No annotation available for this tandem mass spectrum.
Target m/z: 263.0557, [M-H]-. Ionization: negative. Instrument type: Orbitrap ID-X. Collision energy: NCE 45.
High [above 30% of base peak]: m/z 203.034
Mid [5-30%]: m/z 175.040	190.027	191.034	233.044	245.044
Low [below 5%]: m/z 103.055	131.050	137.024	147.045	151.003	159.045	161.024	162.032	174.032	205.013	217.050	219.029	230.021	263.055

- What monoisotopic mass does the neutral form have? 264.0634
- Key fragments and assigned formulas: 245.044 C13H9O5-, 203.034 C11H7O4-, 190.027 C10H6O4-
- m/z 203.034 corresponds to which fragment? C11H7O4-
- Elemental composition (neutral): C13H12O6
- Class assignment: Organoheterocyclic compounds > Benzopyrans > 1-benzopyrans
- What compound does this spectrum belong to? Penialidin F
- 2D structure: CC1(O)Cc2oc3cc(O)c(O)cc3c(=O)c2CO1
